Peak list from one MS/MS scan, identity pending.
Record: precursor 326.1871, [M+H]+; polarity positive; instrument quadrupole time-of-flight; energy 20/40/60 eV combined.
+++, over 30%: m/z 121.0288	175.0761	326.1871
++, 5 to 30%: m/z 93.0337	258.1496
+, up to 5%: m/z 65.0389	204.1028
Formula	C19H23N3O2
Smiles	O=C(c1ccc(OCC2CC2)cc1)N1CCCC(n2ccnc2)C1
